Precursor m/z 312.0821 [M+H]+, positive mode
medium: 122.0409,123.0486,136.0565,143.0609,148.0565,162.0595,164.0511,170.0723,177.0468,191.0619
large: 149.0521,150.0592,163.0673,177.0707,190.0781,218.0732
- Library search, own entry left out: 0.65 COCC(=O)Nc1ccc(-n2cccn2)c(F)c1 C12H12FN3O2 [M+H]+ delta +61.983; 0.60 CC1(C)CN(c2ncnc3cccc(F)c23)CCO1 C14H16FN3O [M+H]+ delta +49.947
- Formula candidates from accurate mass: C8H17F3NO6P (+0.9 ppm), C13H14FN3O3S (+2.7 ppm), C7H16F3N3O5S (-4.7 ppm), C16H13N3O2S (+6.4 ppm); 63 CHNOPSFCl formulas within 10 ppm
- Molecular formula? C13H14FN3O3S
- Major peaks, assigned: 218.0732 C11H9FN3O+, 190.0781 C10H9FN3+, 163.0673 C9H8FN2+, 143.0609 C9H7N2+, 136.0565 C8H7FN+, 122.0409 C7H5FN+
- Hydrogen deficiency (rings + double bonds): 8
- Give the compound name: 2-(ethanesulfonyl)-N-[3-fluoro-4-(1H-pyrazol-1-yl)phenyl]acetamide
- Can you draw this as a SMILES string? CCS(=O)(=O)CC(=O)Nc1ccc(-n2cccn2)c(F)c1
- Instrument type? Bruker timsTOF Pro 2
- Energy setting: 60 eV
- Collision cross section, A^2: 173.8
